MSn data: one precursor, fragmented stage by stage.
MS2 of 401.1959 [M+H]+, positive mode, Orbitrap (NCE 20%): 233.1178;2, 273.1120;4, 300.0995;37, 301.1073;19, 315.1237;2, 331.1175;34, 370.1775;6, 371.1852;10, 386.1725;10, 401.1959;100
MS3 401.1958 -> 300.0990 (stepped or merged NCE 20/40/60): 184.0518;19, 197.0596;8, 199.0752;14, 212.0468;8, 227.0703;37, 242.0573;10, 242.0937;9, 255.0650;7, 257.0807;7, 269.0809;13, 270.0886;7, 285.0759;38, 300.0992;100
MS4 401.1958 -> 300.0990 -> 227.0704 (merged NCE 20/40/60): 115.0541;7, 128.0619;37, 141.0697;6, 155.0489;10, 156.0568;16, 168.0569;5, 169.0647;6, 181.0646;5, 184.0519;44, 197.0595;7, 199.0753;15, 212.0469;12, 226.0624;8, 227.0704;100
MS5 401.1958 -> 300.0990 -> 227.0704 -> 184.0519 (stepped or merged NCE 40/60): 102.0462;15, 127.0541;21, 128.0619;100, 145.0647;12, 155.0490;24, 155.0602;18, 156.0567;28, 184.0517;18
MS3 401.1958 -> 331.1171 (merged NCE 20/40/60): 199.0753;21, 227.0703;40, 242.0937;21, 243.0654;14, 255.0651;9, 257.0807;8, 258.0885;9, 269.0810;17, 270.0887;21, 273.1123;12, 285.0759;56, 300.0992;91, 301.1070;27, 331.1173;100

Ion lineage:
C23H29O6+ -(C6H13O)-> C17H16O5+
C23H29O6+ -(C5H10)-> C18H19O6+
Which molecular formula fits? C23H28O6
Annotation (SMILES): COc1cc2c(c(OC)c1OC)-c1c(cc3c(c1OC)OCO3)CC(C)C(C)C2
What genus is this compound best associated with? Schisandra
